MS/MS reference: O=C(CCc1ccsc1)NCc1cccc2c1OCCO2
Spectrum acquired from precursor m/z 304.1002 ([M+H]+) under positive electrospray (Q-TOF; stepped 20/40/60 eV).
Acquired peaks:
m/z:
77.0400, 91.0554, 97.0119, 103.0551, 105.0345, 139.0220, 149.0604, 168.0487
norm. int.:
8, 5, 5, 4, 6, 22, 100, 4
Collision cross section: 164.6
